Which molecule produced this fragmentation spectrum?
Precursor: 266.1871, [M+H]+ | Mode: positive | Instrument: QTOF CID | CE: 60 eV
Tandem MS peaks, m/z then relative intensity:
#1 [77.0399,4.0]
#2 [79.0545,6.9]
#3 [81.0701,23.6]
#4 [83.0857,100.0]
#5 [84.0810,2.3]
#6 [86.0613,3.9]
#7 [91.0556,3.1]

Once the [M+H]+ adduct is accounted for, M = 266.1871 - 1.0073 = 265.1798 Da.
8 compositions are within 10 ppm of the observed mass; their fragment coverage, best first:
C14H23N3O2 +3.0 ppm, 100%
C7H20FN9O +8.8 ppm, 95%
C7H23N9S +0.4 ppm, 88%
Preferred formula C14H23N3O2 -- +3.0 ppm, RDBE 5, strongest fragment support.
Explained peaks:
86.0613 C4H8NO+, loss of C10H16N2O
83.0857 C6H11+, loss of C8H13N3O2
81.0701 C6H9+, loss of C8H15N3O2
79.0545 C6H7+, loss of C8H17N3O2
77.0399 C6H5+, loss of C8H19N3O2
Fragments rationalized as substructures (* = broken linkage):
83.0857 *CC1CCCC1
81.0701 *CC1CCCC1
Verdict: CCc1onc(C)c1NC(=O)N(C)CC1CCCC1 (formula C14H23N3O2).
